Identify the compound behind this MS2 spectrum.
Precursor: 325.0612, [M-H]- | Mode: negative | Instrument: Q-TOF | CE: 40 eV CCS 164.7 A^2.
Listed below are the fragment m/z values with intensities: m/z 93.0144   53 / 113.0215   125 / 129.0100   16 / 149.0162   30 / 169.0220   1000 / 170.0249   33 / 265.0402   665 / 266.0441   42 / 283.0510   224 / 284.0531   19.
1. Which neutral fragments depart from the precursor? C2H2O (ketene) to 283.0510
2. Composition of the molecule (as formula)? C15H10F4N2O2
3. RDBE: 10
4. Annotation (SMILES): CC(=O)Nc1cc(F)c(F)cc1NC(=O)c1cc(F)cc(F)c1
